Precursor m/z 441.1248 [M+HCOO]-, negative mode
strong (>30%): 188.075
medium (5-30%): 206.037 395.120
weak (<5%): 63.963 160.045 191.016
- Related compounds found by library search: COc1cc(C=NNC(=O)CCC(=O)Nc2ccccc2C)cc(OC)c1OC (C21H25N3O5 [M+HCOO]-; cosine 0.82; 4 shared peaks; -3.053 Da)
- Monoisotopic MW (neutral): 396.1274
- Suggest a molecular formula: C19H25ClN2O3S
- Which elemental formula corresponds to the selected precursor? C20H26ClN2O5S-
- Assign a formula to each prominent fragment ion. 395.120 C19H24ClN2O3S-; 206.037 C11H9ClNO-; 188.075 C8H14NO2S-; 63.963 O2S-
- What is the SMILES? O=C(NCC1(c2cccc(Cl)c2)CC1)N1CCCC2(CCS(=O)(=O)C2)C1
- MS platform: Bruker timsTOF Pro 2
- Which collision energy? 40 eV
- Collision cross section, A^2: 199.3
